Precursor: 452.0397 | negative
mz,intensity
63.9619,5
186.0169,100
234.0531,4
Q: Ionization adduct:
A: [M-H]-
Q: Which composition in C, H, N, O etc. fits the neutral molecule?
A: C18H13F6NO4S
Q: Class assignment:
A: Diphenylethers
Q: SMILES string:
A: N#Cc1c(Oc2cccc(OS(=O)(=O)CCCC(F)(F)F)c2)cccc1C(F)(F)F
Q: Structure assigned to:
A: BAY 59-3074
Q: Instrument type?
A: Orbitrap ID-X
Q: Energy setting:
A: 60% (normalized)
